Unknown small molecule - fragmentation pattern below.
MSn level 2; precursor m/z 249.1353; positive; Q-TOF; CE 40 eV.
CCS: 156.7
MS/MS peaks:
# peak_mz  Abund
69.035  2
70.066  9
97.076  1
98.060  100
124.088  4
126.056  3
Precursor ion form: [M+H]+
Based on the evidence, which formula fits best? C12H16N4O2
Structure, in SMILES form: O=C1CCCN1CC(=O)N1CCCc2n[nH]cc21
What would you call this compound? 1-(2-oxo-2-{2H,4H,5H,6H,7H-pyrazolo[4,3-b]pyridin-4-yl}ethyl)pyrrolidin-2-one
